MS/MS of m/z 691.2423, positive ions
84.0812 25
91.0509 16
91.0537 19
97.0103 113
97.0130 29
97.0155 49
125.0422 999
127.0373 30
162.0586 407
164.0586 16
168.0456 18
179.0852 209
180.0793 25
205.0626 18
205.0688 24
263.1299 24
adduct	[2M+H]+
formula	C14H23N3O3S2
diagnostic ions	84.0812 = tetrahydropyridinium (piperidine type)
rdbe	5
groups	sulfonamide, urea, piperidine, thiophene
smiles	C1CN(S(C)(=O)=O)CCC1NC(=O)NC(CC)c1cccs1
instrument	Bruker timsTOF Pro 2
collision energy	60 eV
ccs	256.3
